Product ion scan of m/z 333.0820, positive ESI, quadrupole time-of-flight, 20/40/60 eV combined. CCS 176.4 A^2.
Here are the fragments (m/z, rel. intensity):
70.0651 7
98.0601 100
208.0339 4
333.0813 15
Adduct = [M+H]+
Candidate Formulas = C14H15ClF2N2O3 (+2.4 ppm), C14H15ClF6 (-5.8 ppm), C15H18F2O2S2 (+9.3 ppm); 90 CHNOPSFCl formulas within 10 ppm
Formula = C14H15ClF2N2O3
Groups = amide; lactam; benzene ring; aryl chloride
Smiles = O=C1CCCC(C(=O)Nc2ccc(Cl)cc2OCC(F)F)N1
